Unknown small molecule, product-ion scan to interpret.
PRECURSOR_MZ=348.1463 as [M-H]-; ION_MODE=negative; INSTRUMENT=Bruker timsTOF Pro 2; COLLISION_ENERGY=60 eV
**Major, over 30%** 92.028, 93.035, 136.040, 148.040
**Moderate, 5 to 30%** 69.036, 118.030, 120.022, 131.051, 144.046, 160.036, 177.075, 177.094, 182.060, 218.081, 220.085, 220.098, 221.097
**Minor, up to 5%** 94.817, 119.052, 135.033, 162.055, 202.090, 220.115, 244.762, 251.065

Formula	C18H23NO6
Smiles	O=C(c1ccc(OC2CCOCC2)cc1)N1CCC(O)(C(=O)O)CC1
Name	4-hydroxy-1-[4-(oxan-4-yloxy)benzoyl]piperidine-4-carboxylic acid
